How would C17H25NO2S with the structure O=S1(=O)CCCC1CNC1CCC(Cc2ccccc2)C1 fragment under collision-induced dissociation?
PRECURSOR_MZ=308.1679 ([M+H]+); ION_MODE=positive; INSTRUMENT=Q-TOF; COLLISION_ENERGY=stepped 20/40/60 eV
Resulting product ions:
| m/z | rel. int. |
|---|---|
| 150.0591 | 100 |
| 91.0549 | 80 |
| 308.1686 | 76 |
| 133.0325 | 15 |
| 159.1177 | 7 |
| 81.0709 | 7 |
| 117.0703 | 6 |
